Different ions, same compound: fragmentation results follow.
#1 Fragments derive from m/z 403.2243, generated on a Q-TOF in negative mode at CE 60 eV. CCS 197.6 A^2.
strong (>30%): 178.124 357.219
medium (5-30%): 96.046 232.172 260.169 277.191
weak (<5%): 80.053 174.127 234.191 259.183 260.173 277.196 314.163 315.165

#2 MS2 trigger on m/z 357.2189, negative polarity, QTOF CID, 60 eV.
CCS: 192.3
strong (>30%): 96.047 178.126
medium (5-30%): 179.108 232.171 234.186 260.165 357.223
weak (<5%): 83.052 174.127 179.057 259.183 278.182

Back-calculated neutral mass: 358.2261 from 403.2243 as [M+HCOO]-; 358.2262 from 357.2189 as [M-H]-.
formula	C21H30N2O3
fragments	from the [M+HCOO]- precursor, 357.219 C21H29N2O3-; 277.191 C16H25N2O2-; 232.172 C15H22NO-; 178.124 C11H16NO-; 96.046 C5H6NO-
smiles	CC(C)C(NC(=O)C12CC3CC(CC(C3)C1)C2)C(=O)NCc1ccoc1
